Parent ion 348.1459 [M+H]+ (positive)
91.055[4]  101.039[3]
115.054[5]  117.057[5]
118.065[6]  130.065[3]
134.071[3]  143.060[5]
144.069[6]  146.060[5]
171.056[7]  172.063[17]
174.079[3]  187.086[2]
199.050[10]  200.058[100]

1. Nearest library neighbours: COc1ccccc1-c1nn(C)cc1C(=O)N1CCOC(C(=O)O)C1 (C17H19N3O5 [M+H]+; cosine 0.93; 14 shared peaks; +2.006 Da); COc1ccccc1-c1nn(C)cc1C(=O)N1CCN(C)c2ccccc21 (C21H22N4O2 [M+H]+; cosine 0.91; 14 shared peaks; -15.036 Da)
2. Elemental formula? C19H17N5O2
3. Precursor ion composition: C19H18N5O2+
4. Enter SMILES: COc1ccccc1-c1nn(C)cc1C(=O)Nc1cccc2cn[nH]c12
5. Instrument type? Bruker timsTOF Pro 2
6. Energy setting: 60 eV
7. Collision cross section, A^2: 189.8
